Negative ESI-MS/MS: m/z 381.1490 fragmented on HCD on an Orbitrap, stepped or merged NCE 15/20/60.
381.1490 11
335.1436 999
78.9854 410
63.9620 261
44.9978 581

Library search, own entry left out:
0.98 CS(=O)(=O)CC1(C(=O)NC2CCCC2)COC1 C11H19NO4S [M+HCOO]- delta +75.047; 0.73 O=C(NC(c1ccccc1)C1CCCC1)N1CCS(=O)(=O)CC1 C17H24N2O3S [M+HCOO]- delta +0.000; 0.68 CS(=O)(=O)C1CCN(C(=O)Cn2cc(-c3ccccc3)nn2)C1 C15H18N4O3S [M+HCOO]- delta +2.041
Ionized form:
[M+HCOO]-
Monoisotopic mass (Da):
336.1508
Neutral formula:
C17H24N2O3S
Major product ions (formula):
335.1436 C17H23N2O3S-; 78.9854 CH3O2S-; 63.9620 O2S-
functional_groups:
sulfone, urea, benzene ring, piperidine
SMILES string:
O=C(NC1CCS(=O)(=O)C1)N1CCC(Cc2ccccc2)CC1
